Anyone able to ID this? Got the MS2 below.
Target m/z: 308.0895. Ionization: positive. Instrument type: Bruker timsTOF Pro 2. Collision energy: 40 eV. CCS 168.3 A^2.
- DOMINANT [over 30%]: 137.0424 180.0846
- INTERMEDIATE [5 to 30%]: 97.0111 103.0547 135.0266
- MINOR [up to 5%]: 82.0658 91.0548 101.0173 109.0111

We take [M+H]+, so the intact neutral weighs 308.0895 - 1.0073 = 307.0822 Da.
How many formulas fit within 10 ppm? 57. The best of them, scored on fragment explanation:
C9H12F3N7S -1.5 ppm, 100%
C14H17N3OS2 +3.0 ppm, 100%
C10H17N3O6S -5.2 ppm, 100%
C8H11F2N7O4 -6.0 ppm, 100%
Fragments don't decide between C14H17N3OS2 and C9H12F3N7S here. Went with C14H17N3OS2 (+3.0 ppm, RDBE 8).
Fragments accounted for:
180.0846 C10H14NS+, loss of C4H4N2OS
137.0424 C8H9S+, loss of C6H9N3OS
135.0266 C8H7S+, loss of C6H11N3OS
101.0173 C3H5N2S+, loss of C11H13NOS
97.0111 C5H5S+, loss of C9H13N3OS
What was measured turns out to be C1(c2ccsc2)CCCN1C(C)C(=O)Nc1nccs1, i.e. C14H17N3OS2.
